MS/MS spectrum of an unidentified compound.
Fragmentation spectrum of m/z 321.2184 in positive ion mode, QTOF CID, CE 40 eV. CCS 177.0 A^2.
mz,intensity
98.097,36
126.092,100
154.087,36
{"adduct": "[M+H]+", "formula": "C18H28N2O3", "name": "1-(2-{1-cyclopropyl-7-oxa-2-azaspiro[3.5]nonan-2-yl}-2-oxoethyl)azepan-2-one", "smiles": "N1(CC(=O)N2CC3(CCOCC3)C2C2CC2)CCCCCC1=O"}
